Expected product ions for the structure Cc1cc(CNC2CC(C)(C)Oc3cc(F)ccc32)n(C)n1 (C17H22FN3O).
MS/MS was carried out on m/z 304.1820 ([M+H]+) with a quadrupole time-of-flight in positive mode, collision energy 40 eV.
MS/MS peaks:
strong (>30%): 179.087 [C11H12FO+] 97.076 [C5H9N2+] 109.077 [C6H9N2+]
medium (5-30%): 125.041 [C7H6FO+] 151.056 [C9H8FO+] 109.046 [C7H6F+] 137.041 [C8H6FO+] 126.104 [C6H12N3+]
weak (<5%): 164.064 151.093 [C10H12F+] 123.061 [C8H8F+] 139.057 [C8H8FO+] 159.082 [C11H11O+] 131.085 [C10H11+]
